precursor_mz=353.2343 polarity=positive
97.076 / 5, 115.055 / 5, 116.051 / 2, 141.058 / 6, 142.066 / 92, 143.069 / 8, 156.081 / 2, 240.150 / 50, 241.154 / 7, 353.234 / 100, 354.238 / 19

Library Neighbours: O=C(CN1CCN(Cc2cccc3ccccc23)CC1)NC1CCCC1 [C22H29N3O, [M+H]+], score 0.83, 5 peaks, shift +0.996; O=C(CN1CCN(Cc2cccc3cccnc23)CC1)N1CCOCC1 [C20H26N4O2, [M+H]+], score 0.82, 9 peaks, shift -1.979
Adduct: [M+H]+
Neutral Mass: 352.2263
Formula: C21H28N4O
Precursor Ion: C21H29N4O+
Groups: amide; tertiary amine; benzene ring; pyridine; piperidine; piperazine
Smiles: O=C(CN1CCN(Cc2ccc3ncccc3c2)CC1)N1CCCCC1
Instrument: Bruker timsTOF Pro 2
Collision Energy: stepped 20/40/60 eV
Ccs: 191.4
